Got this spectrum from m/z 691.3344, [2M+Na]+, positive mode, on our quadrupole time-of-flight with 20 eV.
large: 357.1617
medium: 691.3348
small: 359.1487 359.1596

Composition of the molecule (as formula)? C18H26N2O2S.
